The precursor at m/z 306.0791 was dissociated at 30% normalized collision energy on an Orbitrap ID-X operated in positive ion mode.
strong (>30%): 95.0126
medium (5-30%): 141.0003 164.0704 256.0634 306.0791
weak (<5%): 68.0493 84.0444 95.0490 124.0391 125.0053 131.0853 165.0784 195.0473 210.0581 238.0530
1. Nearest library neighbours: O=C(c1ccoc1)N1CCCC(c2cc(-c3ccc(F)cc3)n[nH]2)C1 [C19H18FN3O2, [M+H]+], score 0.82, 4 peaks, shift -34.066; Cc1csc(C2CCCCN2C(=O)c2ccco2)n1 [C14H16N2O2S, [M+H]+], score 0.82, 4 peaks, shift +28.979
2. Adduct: [M+H]+
3. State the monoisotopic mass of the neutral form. 305.0722
4. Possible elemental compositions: C10H13ClF5N3 (0.0 ppm), C15H15NO4S (-1.2 ppm), C9H16N5O3PS (+2.2 ppm), C14H13FN3O2P (-3.7 ppm), C6H14F3N7S2 (+4.6 ppm); 26 CHNOPSFCl formulas within 5 ppm
5. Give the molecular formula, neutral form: C15H15NO4S
6. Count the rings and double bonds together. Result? 9
7. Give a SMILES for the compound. O=C(c1ccco1)N1CCC(S(=O)(=O)c2ccccc2)C1
